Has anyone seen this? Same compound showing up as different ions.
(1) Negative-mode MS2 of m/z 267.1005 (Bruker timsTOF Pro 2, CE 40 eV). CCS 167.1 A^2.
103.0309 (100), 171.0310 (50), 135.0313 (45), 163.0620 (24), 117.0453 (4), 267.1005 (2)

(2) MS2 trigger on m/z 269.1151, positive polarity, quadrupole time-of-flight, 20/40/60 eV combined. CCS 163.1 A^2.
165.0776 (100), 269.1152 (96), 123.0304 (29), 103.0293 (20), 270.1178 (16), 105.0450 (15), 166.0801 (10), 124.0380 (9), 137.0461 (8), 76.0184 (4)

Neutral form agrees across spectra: 268.1078 from 267.1005 as [M-H]-; 268.1078 from 269.1151 as [M+H]+.
Formula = C13H12N6O
Fragments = from the [M+H]+ precursor, 165.0776 C7H9N4O+, 124.0380 C4H4N4O+, 123.0304 C4H3N4O+, 105.0450 C6H5N2+, 103.0293 C6H3N2+
Name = 5-cyano-N-{5H,6H,7H,8H-[1,2,4]triazolo[4,3-a]pyridin-3-yl}pyridine-2-carboxamide
Smiles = N#Cc1ccc(C(=O)Nc2nnc3n2CCCC3)nc1
